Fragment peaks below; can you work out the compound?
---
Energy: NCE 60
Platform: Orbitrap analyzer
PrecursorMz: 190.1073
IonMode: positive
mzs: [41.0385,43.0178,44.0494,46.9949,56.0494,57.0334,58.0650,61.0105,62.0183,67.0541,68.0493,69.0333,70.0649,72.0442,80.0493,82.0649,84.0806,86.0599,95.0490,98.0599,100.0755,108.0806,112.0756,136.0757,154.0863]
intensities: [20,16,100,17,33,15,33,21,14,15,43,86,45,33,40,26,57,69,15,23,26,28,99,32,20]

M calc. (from [M+H]+): 190.1073 - 1.0073 = 189.1000 Da
Nothing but C8H15NO4 fits inside 5 ppm (-0.4 ppm off, RDBE 2).
Which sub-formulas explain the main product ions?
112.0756 C6H10NO+, loss of C2H6O3
86.0599 C4H8NO+, loss of C4H8O3
84.0806 C5H10N+, loss of C3H6O4; tetrahydropyridinium (piperidine type)
69.0333 C4H5O+, loss of C4H11NO3
44.0494 C2H6N+, loss of C6H10O4
Fragment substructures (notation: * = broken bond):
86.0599 *C1C(O)CCN1*
How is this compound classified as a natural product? Alkaloids; Lysine alkaloids; Indolizidine alkaloids
Typical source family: Fabaceae
This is castanospermine (C8H15NO4): OC1CN2CCC(O)C2C(O)C1O
FYI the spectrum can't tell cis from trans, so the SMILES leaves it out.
